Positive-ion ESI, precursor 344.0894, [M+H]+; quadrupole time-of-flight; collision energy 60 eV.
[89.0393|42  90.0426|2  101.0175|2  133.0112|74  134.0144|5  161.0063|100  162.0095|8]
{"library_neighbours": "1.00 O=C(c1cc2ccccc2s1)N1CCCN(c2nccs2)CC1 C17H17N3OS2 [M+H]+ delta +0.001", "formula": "C17H17N3OS2", "groups": "amide; benzene ring; piperidine; thiophene; thiazole", "smiles": "O=C(c1cc2ccccc2s1)N1CCC(Nc2nccs2)CC1"}
